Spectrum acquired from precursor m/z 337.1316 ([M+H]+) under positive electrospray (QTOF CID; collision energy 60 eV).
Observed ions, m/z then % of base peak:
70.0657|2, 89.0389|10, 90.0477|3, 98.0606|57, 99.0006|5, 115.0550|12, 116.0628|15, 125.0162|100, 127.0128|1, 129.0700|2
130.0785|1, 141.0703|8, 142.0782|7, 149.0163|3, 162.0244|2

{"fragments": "125.0162 C7H6Cl+, 116.0628 C9H8+, 115.0550 C9H7+, 98.0606 C5H8NO+, 89.0389 C7H5+", "diagnostic_ions": "125.0162 = chlorobenzyl; 70.0657 = pyrrolinium (proline/pyrrolidine immonium)", "formula": "C17H21ClN2O3", "smiles": "CN1C(=O)CCC1C(=O)NC1(Cc2ccc(Cl)cc2)CCOC1"}
